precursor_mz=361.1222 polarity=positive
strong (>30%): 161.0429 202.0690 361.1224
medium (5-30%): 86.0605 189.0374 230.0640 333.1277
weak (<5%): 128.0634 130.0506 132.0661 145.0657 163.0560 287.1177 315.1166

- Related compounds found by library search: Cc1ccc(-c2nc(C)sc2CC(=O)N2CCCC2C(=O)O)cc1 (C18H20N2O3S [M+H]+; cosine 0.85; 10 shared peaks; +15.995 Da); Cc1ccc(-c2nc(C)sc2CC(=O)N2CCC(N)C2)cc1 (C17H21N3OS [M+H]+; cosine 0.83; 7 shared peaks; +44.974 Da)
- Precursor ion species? [M+H]+
- Neutral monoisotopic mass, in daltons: 360.1144
- Formula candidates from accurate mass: C18H20N2O4S (+1.5 ppm), C12H21N6O3PS (+4.4 ppm), C9H19F3N8S2 (+6.4 ppm), C11H20F3N4O4P (-7.0 ppm), C17H19F3O5 (-9.8 ppm); 108 CHNOPSFCl formulas within 10 ppm
- Assigned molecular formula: C18H20N2O4S
- Assign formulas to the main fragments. 333.1277 C17H21N2O3S+, 230.0640 C13H12NOS+, 202.0690 C12H12NS+, 86.0605 C4H8NO+
- Predicted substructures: carboxylic acid, amide, benzene ring, morpholine, thiazole
- Resolved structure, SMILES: c1cc(C)ccc1-c1nc(C)sc1CC(=O)N1CCOC(C(=O)O)C1
- Instrument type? Bruker timsTOF Pro 2
- Collision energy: 40 eV
- Collision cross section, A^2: 186.2
